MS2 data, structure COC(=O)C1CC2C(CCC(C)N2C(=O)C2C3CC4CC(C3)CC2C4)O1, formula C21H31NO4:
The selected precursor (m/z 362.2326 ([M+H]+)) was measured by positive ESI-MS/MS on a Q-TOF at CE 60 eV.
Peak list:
**MAJOR, > 30 %** 135.117 [C10H15+]
**MODERATE, 5–30 %** 200.129 [C10H18NO3+],182.118 [C10H16NO2+],140.108 [C8H14NO+],107.086 [C8H11+],93.070 [C7H9+],79.055 [C6H7+]
**MINOR, ≤ 5 %** 150.092 [C9H12NO+],122.097 [C8H12N+],112.112 [C7H14N+],108.045 [C6H6NO+],91.054 [C7H7+],81.070 [C6H9+],77.039 [C6H5+]
CCS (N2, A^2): 180.8
